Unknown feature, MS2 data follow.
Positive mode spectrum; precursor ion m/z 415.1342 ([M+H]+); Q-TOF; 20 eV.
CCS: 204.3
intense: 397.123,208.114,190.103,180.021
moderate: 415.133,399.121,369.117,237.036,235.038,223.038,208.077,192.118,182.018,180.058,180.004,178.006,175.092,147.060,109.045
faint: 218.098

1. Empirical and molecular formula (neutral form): C21H20ClFN4O2
2. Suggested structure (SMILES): n1nc(C(=O)N2CCC(O)(Cc3cccc(F)c3)CC2)cn1-c1ccc(Cl)cc1
3. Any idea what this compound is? 1-[1-(4-chlorophenyl)-1H-1,2,3-triazole-4-carbonyl]-4-[(3-fluorophenyl)methyl]piperidin-4-ol
